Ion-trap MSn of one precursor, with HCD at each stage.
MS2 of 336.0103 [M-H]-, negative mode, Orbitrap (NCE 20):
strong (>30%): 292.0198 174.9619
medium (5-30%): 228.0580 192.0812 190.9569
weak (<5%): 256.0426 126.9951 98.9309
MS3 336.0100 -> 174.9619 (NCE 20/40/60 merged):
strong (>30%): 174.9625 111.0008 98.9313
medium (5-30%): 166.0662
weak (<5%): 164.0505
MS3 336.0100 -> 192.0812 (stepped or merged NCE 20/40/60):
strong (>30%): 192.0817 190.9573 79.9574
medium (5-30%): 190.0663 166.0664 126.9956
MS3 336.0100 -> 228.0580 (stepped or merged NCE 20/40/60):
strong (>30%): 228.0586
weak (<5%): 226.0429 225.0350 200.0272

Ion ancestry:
C15H11ClNO4S- -(C9H7NO2)-> C6H4ClO2S-
formula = C15H12ClNO4S
smiles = O=C(O)c1cccc2c1N(S(=O)(=O)c1ccccc1Cl)CC2
